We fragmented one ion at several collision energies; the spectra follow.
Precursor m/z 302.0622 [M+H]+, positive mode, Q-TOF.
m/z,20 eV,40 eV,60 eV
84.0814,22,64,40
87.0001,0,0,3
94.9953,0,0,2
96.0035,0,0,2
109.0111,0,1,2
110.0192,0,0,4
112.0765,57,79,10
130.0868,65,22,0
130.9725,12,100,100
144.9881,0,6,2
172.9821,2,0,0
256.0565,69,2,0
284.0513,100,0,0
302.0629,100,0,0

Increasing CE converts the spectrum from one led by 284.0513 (C13H15ClNO2S+) to one led by 130.9725 (C5H4ClS+).
Which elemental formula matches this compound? C13H16ClNO3S. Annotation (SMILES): s1cc(Cl)cc1CCC(=O)N1CCCC(C(=O)O)C1.
